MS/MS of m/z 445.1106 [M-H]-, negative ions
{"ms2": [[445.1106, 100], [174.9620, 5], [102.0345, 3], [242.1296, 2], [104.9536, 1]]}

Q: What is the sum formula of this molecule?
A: C21H23ClN4O3S
Q: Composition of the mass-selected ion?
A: C21H22ClN4O3S-
Q: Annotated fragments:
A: 174.9620 C6H4ClO2S-
Q: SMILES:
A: O=c1c2ccccc2c(CNS(=O)(=O)c2cccc(Cl)c2)nn1CCN1CCCC1
Q: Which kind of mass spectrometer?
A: Orbitrap ID-X
Q: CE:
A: NCE 20%
